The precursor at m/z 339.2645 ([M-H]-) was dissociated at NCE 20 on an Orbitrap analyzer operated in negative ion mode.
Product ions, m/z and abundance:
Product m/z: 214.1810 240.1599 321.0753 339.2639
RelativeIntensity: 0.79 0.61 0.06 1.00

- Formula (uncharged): C19H36N2O3
- Library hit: CUDA
- Connectivity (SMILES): O=C(O)CCCCCCCCCCCNC(=O)NC1CCCCC1
